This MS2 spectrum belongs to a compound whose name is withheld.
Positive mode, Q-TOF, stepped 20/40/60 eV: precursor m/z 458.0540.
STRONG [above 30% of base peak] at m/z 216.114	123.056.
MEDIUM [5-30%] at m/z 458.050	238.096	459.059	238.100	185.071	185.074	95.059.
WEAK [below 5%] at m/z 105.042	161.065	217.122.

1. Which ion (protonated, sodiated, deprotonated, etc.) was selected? [M+Na]+
2. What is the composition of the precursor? C19H18ClN3NaO5S+
3. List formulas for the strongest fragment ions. 238.100 C11H16N3OS+, 216.114 C12H14N3O+, 123.056 C6H7N2O+
4. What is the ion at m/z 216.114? C12H14N3O+
5. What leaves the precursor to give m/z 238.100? C8H2ClNaO4
6. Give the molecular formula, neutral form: C19H18ClN3O5S
7. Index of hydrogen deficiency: 12
8. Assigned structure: Cc1c(N(C)S(=O)(=O)c2ccc(Cl)c(C(=O)O)c2)c(=O)n(-c2ccccc2)n1C
